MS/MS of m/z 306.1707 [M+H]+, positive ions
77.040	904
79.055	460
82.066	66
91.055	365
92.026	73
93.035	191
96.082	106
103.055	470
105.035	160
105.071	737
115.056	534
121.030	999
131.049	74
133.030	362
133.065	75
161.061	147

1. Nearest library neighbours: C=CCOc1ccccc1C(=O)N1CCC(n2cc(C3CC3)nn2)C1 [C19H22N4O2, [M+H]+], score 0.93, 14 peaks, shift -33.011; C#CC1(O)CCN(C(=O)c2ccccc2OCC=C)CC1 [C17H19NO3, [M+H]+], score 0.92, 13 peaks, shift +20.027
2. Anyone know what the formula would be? C17H23NO4
3. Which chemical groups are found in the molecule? amide; alcohol; methoxy; benzene ring; piperidine
4. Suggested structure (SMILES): C=CCOc1ccccc1C(=O)N1CCC(CO)(OC)CC1
5. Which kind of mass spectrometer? Bruker timsTOF Pro 2
6. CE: 60 eV
7. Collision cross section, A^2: 170.9
